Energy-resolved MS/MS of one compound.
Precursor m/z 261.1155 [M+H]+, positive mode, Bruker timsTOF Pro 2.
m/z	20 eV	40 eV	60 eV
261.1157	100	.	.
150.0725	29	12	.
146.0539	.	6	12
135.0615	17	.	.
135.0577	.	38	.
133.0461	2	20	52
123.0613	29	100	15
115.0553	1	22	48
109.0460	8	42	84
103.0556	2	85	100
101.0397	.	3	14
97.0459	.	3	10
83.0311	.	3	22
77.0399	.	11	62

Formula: C13H13FN4O. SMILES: C1(c2ccc(F)cc2)CC1NC(=O)Cn1ccnn1.
